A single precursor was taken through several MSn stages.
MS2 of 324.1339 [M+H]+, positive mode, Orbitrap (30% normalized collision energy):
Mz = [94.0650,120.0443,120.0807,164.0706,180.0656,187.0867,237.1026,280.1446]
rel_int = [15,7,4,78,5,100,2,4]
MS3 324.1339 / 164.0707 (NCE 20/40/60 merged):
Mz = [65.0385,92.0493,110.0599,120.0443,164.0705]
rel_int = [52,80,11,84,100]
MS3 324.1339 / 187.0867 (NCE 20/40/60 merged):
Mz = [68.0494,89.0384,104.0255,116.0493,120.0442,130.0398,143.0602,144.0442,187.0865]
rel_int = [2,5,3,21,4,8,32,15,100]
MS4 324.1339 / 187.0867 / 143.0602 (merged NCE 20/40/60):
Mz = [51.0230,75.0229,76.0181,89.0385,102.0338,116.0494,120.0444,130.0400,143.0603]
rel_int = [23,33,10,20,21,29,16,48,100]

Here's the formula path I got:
C18H18N3O3+, minus C9H8N2O gives C9H10NO2+
C18H18N3O3+, minus C7H7NO2 gives C11H11N2O+, minus C2H4O gives C9H7N2+
1. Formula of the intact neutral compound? C18H17N3O3
2. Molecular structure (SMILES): Cc1ccc(C(=O)OCCn2c(C)nc3ccccc3c2=O)cn1
